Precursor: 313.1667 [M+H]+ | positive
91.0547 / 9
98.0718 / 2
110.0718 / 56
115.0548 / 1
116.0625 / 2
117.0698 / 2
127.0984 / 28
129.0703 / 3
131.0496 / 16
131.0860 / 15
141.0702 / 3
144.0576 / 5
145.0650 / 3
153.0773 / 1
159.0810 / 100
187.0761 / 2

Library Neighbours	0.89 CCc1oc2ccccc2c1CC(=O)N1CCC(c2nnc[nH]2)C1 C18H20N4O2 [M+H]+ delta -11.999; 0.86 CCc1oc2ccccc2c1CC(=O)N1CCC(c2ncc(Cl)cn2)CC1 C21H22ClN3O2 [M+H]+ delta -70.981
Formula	C17H20N4O2
Fragments	159.0810 C11H11O+; 131.0860 C10H11+; 131.0496 C9H7O+; 127.0984 C5H11N4+; 110.0718 C5H8N3+
Smiles	CCc1oc2ccccc2c1CC(=O)NCCc1ncn(C)n1
Instrument	Bruker timsTOF Pro 2
Collision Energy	40 eV
Ccs	175.2
